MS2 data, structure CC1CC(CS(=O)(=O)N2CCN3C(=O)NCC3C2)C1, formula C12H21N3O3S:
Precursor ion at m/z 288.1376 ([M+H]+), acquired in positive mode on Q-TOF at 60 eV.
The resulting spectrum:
75.0195 | 2
83.0619 | 20
85.0763 | 17
97.0780 | 34
99.0558 | 81
111.0556 | 100
113.0712 | 23
128.0297 | 2
147.0341 | 2
188.1204 | 2
210.1564 | 2
CCS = 162.7
